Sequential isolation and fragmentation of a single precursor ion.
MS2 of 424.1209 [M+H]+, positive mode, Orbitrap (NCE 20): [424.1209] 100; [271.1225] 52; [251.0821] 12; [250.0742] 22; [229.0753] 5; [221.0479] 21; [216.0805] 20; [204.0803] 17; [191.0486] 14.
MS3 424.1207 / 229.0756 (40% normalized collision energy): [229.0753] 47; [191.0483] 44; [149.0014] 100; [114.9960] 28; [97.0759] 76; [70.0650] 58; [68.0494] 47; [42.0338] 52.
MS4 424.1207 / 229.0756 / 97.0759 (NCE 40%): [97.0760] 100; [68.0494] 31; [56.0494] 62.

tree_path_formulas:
C18H23ClN5O3S+, minus C10H10ClNO gives C8H13N4O2S+, minus C3H4N2O2S gives C5H9N2+
formula	C18H22ClN5O3S
smiles	C(C)(C)n1cnc(S(=O)(=O)N(C)C2CN(Cc3noc4ccc(Cl)cc34)C2)c1
